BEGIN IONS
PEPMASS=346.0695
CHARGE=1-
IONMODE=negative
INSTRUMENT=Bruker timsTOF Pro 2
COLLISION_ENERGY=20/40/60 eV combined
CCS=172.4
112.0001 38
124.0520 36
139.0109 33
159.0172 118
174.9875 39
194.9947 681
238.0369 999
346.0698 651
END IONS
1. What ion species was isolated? [M-H]-
2. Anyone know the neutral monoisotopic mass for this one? 347.0761
3. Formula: C13H13ClF3N5O
4. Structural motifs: amide; pyridine; pyrazole; trifluoromethyl; aryl chloride
5. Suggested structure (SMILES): O=C(Cn1cccn1)NCCNc1ncc(C(F)(F)F)cc1Cl
